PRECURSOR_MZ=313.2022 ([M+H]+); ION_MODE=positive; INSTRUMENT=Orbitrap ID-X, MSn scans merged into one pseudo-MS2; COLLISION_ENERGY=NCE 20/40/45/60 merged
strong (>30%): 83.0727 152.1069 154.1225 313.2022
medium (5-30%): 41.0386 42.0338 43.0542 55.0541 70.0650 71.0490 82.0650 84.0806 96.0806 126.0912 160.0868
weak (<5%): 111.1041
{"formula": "C18H24N4O", "precursor_ion": "C18H25N4O+", "fragments": "154.1225 C9H16NO+; 152.1069 C9H14NO+; 83.0727 C5H9N+", "smiles": "Cc1ccc2ncnc(NC3CCN(C4CCOC4)CC3)c2c1", "name": "6-methyl-N-[1-(oxolan-3-yl)piperidin-4-yl]quinazolin-4-amine"}
